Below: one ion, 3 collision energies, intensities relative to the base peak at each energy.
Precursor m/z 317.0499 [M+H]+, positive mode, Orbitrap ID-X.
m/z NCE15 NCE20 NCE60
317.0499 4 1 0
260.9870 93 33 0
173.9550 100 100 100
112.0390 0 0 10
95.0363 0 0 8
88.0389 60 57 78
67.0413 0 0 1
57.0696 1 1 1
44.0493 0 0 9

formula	C12H17BrN2O3
smiles	CC(C)(C)OC(=O)NCCOc1cncc(Br)c1
